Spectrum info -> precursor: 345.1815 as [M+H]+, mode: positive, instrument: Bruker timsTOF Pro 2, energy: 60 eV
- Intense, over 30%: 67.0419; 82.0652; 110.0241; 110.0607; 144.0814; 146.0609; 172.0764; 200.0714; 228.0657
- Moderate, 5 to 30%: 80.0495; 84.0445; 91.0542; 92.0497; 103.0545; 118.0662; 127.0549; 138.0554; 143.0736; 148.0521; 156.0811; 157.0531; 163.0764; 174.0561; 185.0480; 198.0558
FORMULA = C19H24N2O4
FRAGMENTS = 228.0657 C13H10NO3+; 200.0714 C12H10NO2+; 172.0764 C11H10NO+; 146.0609 C9H8NO+; 110.0607 C6H8NO+; 82.0652 C5H8N+; 80.0495 C5H6N+; 67.0419 C4H5N+
SMILES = COC(=O)c1cc(NC(=O)C2(C(=O)NC3CC3)CCC2)cc(C)c1C
